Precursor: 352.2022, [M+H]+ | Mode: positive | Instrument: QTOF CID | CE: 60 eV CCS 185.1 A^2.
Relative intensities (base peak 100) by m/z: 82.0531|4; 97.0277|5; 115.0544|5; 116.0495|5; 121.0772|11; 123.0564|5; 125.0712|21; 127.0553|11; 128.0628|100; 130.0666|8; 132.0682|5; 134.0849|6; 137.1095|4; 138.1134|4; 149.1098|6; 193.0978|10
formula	C21H25N3O2
smiles	CCn1ccnc1C1OCCC1C(=O)N1Cc2ccccc2C2(CC2)C1
